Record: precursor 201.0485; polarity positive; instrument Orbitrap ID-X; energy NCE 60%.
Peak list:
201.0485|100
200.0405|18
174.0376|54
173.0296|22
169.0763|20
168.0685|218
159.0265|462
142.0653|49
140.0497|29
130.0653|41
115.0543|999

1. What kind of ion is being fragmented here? [M+H]+
2. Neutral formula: C11H8N2S
3. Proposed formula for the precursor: C11H9N2S+
4. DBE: 9
5. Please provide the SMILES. c1cc2ccccc2c2nc(N)sc12
